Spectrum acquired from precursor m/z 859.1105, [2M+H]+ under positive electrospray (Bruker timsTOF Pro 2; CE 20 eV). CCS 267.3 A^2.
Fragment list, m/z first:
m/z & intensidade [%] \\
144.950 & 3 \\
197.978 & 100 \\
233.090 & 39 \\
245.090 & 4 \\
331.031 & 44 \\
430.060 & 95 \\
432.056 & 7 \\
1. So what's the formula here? C18H15ClF3N3O2S
2. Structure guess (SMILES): Cc1ccc(C(=O)NCC(F)(F)F)cc1NCc1cnoc1-c1ccc(Cl)s1
